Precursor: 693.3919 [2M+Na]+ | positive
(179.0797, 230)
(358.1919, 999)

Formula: C18H26FN3O2
Fragments: 179.0797 C7H12N2NaO2+
Smiles: CNC(=O)C(C)(C)CNC(=O)N1CCC(c2cccc(F)c2)CC1
Instrument: Bruker timsTOF Pro 2
Collision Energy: 60 eV
Ccs: 263.4
